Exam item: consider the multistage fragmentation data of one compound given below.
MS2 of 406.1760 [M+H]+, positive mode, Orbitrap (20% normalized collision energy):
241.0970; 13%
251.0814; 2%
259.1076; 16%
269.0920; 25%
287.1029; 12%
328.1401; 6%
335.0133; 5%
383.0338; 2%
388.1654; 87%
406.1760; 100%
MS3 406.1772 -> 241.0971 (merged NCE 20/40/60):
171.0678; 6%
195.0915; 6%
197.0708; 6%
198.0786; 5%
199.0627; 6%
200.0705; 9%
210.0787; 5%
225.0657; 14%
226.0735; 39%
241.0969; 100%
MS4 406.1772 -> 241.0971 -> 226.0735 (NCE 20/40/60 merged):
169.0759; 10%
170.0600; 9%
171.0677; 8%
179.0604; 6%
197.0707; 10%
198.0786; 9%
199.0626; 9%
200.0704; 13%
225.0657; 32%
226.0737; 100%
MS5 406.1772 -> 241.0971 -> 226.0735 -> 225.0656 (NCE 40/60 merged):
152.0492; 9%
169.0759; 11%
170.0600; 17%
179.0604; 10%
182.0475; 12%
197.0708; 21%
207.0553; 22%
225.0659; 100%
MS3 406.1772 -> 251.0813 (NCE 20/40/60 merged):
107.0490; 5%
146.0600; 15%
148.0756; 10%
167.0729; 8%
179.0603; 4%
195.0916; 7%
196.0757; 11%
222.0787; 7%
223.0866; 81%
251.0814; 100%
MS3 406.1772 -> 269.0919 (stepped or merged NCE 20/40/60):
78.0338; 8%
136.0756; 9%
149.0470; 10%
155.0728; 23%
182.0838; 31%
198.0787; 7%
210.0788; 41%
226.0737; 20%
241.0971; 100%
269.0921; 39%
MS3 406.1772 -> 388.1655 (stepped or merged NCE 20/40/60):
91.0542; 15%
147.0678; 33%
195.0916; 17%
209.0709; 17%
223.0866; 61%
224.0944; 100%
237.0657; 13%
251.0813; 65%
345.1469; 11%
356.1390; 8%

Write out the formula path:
C23H24N3O4+ -(C9H11NO2)-> C14H13N2O2+ -(CH3)-> C13H10N2O2+ -(H)-> C13H9N2O2+
C23H24N3O4+ -(C8H13NO2)-> C15H11N2O2+
C23H24N3O4+ -(C8H11NO)-> C15H13N2O3+
C23H24N3O4+ -(H2O)-> C23H22N3O3+
- Which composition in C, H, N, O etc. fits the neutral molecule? C23H23N3O4
- Structural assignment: COc1ccc(C)cc1NC(=O)c1ccc(C(=O)Nc2cc(C)ccc2OC)nc1
- Name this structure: N,N'-bis(2-methoxy-5-methylphenyl)pyridine-2,5-dicarboxamide
